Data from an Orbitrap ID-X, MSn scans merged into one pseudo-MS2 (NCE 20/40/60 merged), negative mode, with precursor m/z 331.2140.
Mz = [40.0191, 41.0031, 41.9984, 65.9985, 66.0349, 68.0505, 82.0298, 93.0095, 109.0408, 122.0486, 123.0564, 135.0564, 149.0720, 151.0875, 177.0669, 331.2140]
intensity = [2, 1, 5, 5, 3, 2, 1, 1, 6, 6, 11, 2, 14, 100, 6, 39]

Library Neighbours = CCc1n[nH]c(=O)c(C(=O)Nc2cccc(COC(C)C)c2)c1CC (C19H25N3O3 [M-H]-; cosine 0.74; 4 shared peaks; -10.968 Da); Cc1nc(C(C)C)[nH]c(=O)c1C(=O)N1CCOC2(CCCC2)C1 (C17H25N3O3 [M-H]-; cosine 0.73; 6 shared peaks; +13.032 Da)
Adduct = [M-H]-
Candidate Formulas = C18H28N4O2 (+0.2 ppm), C18H36OS2 (+1.6 ppm), C13H29ClN8 (+2.7 ppm); 9 CHNOPSFCl formulas within 5 ppm
Formula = C18H28N4O2
Groups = amide, primary amine, pyrimidine
Smiles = Cc1nc(C(C)C)[nH]c(=O)c1C(=O)NC1C2CCCC1CC(N)C2
